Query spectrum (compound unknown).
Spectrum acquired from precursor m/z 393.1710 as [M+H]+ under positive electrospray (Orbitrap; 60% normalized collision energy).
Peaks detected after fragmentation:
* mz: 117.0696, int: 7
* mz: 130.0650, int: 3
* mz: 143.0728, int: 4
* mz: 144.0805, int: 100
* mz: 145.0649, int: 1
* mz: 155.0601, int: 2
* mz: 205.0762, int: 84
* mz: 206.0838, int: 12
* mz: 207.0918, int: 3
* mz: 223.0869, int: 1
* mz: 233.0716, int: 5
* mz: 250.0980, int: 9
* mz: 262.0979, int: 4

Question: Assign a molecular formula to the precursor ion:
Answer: C25H21N4O+
Question: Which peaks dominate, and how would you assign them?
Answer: 250.0980 C15H12N3O+; 233.0716 C15H9N2O+; 206.0838 C14H10N2+; 205.0762 C14H9N2+; 144.0805 C10H10N+
Question: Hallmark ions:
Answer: 130.0650 = indolylmethyl (quinolinium)
Question: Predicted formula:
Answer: C25H20N4O
Question: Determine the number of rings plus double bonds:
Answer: 18
Question: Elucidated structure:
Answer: O=C(NCCc1c[nH]c2ccccc12)c1cc(-c2cccnc2)nc2ccccc12
